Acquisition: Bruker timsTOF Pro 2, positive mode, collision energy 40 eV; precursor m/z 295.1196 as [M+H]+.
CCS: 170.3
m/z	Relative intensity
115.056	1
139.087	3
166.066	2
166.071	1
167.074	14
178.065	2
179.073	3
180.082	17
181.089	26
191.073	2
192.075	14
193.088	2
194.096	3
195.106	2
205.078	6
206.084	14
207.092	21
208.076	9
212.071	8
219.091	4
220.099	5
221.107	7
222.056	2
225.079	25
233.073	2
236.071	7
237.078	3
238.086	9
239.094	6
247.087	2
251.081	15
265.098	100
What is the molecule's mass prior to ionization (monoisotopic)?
294.1117
What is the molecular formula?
C16H14N4O2
Annotate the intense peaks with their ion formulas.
212.071 C13H10NO2+, 180.082 C13H10N+, 167.074 C12H9N+
Any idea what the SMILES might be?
Cc1c(C=Cc2cnnn2C)nc2ccccc2c1C(=O)O
What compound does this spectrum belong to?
3-methyl-2-[2-(1-methyl-1H-1,2,3-triazol-5-yl)ethenyl]quinoline-4-carboxylic acid
